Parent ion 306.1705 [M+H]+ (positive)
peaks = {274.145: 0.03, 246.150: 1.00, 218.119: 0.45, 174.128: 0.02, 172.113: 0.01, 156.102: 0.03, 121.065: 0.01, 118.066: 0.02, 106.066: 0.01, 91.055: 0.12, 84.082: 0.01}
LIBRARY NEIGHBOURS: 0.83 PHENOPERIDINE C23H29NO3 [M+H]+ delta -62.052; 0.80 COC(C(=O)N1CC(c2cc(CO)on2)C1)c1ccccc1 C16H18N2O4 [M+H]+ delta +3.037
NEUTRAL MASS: 305.1627
FORMULA: C17H23NO4
SMILES: CCOC(=O)C1CCCN(C(=O)C(OC)c2ccccc2)C1
INSTRUMENT: Bruker timsTOF Pro 2
COLLISION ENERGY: 20/40/60 eV combined
CCS: 167.5
